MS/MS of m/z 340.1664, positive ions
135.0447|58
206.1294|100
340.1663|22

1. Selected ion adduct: [M+H]+
2. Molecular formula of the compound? C19H21N3O3
3. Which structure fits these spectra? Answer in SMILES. Cc1ccc(C(=O)N2CCC(NC(=O)c3ccncc3)CC2)c(O)c1
4. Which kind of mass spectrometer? Bruker timsTOF Pro 2
5. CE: 20 eV
6. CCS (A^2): 181.7
